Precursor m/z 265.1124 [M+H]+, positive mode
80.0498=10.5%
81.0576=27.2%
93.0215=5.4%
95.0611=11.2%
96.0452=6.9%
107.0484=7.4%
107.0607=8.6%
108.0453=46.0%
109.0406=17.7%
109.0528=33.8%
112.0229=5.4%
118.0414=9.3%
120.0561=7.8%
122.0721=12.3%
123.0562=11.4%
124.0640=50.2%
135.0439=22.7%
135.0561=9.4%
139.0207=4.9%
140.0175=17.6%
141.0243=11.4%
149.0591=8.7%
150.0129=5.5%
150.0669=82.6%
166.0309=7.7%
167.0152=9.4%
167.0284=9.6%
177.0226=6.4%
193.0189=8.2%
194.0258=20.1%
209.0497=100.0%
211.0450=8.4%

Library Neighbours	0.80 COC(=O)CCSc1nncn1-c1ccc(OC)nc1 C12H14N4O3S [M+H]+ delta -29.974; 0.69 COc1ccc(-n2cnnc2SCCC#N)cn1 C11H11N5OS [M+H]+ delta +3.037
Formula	C12H16N4OS
Fragments	209.0497 C8H9N4OS+; 194.0258 C7H6N4OS+; 108.0453 C6H6NO+; 81.0576 C5H7N+; 80.0498 C5H6N+
Name	5-[3-(butan-2-ylsulfanyl)-4H-1,2,4-triazol-4-yl]-2-methoxypyridine
Smiles	CCC(C)Sc1nncn1-c1ccc(OC)nc1
Instrument	Bruker timsTOF Pro 2
Collision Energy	40 eV
Ccs	160.6
